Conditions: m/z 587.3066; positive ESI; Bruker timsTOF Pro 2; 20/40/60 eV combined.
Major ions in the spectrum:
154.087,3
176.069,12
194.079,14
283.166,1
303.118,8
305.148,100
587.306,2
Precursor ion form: [2M+Na]+. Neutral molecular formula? C14H22N2O4. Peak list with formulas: 305.148 C14H22N2NaO4+, 194.079 C8H13NNaO3+, 176.069 C8H11NNaO2+. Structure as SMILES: O=C(O)CC1CCCN1C(=O)CN1CCCCCC1=O.
